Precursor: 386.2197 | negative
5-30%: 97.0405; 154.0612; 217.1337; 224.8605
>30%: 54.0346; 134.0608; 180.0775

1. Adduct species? [M-H]-
2. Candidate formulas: C20H29N5O3 (-0.2 ppm), C11H31FN9O3P (-0.5 ppm), C15H32F3N5OS (-2.6 ppm), C15H29F4N5O2 (+3.2 ppm), C20H32ClF2N3 (+4.4 ppm); 23 CHNOPSFCl formulas within 5 ppm
3. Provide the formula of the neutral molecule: C20H29N5O3
4. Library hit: urapidil
5. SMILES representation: COc1ccccc1N1CCN(CCCNc2cc(=O)n(C)c(=O)n2C)CC1
6. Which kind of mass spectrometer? Orbitrap ID-X
7. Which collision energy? NCE 60
